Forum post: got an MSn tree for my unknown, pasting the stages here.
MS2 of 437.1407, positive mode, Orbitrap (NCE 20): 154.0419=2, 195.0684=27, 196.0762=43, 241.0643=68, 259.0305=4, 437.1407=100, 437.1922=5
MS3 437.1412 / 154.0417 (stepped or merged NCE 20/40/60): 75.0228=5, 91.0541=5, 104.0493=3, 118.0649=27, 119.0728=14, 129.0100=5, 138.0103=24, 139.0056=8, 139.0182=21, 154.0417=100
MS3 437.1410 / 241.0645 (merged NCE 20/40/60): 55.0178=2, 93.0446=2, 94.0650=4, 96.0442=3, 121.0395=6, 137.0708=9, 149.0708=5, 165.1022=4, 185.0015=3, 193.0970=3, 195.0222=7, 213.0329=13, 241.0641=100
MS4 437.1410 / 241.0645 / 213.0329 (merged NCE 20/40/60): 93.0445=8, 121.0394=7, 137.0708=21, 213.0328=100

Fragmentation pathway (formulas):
C20H26ClN4O3S+, minus C12H17N3O3S gives C8H9ClN+
{"adduct": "[M+H]+", "formula": "C20H25ClN4O3S", "smiles": "CCN1CCCn2cc(S(=O)(=O)N3CCN(c4ccc(Cl)cc4)CC3)cc2C1=O", "name": "8-{[4-(4-CHLOROPHENYL)PIPERAZIN-1-YL]SULFONYL}-2-ETHYL-1H,2H,3H,4H,5H-PYRROLO[1,2-A][1,4]DIAZEPIN-1-ONE"}
